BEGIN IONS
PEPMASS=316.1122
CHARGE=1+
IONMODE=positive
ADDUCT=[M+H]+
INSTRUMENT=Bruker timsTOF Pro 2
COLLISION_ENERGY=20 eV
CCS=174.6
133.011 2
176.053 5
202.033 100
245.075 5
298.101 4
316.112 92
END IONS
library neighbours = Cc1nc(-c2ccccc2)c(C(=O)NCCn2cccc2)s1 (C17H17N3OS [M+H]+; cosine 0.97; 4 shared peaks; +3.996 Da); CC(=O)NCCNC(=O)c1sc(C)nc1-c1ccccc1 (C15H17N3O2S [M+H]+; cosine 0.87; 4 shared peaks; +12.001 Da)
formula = C16H17N3O2S
fragments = 298.101 C16H16N3OS+, 245.075 C13H13N2OS+, 202.033 C11H8NOS+, 176.053 C10H10NS+
groups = amide, lactam, benzene ring, thiazole
smiles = C1(=O)C(NC(=O)c2sc(C)nc2-c2ccccc2)CCN1C
